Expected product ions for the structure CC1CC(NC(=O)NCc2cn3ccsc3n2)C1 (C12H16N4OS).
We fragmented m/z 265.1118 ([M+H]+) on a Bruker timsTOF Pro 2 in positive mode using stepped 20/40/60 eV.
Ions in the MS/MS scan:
minor (below 5%): m/z 180.023 [C7H6N3OS+]
intermediate (5-30%): m/z 111.002; 154.044 [C6H8N3S+]
dominant (above 30% of base peak): m/z 137.018 [C6H5N2S+]
Collision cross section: 164.2
